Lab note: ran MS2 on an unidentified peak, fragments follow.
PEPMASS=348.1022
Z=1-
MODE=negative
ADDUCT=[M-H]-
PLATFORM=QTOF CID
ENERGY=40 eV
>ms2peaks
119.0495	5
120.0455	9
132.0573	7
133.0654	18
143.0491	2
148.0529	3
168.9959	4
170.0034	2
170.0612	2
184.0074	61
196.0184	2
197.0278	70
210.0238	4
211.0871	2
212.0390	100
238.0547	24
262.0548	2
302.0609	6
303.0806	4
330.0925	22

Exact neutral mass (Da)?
349.1096
Composition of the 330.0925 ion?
C16H16N3O3S-
Molecular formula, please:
C16H19N3O4S
Structure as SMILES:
O=S(=O)(NC1CC(O)C1n1cccn1)c1ccc2c(c1)CCCO2
Proper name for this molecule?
N-[(1S,2R,3R)-3-hydroxy-2-(1H-pyrazol-1-yl)cyclobutyl]-3,4-dihydro-2H-1-benzopyran-6-sulfonamide
